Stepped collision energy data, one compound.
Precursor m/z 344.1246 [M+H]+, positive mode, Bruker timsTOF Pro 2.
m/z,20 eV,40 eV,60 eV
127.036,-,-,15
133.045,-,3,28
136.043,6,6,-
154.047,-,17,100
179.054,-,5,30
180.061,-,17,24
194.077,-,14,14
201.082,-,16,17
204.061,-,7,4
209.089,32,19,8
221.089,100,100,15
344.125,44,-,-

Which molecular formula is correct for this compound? C15H19F2N3O2S
Assigned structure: Cc1nn(-c2ccc(F)cc2F)c(C)c1CNCCS(C)(=O)=O
